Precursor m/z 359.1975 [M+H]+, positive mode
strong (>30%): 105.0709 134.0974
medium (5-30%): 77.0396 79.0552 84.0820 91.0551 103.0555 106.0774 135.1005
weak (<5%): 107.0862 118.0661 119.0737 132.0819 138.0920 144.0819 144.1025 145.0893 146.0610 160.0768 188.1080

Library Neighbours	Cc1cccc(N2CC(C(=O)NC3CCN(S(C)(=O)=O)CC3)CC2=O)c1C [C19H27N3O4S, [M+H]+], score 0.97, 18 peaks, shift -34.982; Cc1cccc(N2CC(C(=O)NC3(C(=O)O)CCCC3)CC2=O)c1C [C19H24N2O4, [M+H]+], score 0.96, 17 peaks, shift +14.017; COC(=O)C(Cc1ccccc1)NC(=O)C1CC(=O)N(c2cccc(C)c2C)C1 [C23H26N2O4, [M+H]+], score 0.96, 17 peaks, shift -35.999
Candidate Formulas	C13H26N8O2S (+0.8 ppm), C20H26N2O4 (+2.7 ppm), C11H31N6O3PS (-3.8 ppm), C15H27ClN6O2 (+5.1 ppm), C17H30N2O4S (-6.7 ppm); 54 CHNOPSFCl formulas within 10 ppm
Formula	C20H26N2O4
Fragments	146.0610 C9H8NO+; 134.0974 C9H12N+; 105.0709 C8H9+; 103.0555 C8H7+; 91.0551 C7H7+; 84.0820 C5H10N+; 79.0552 C6H7+; 77.0396 C6H5+
Rdbe	9
Smiles	COC(=O)C1CCCCN1C(=O)C1CC(=O)N(c2cccc(C)c2C)C1
Instrument	Bruker timsTOF Pro 2
Collision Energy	60 eV
Ccs	186.6
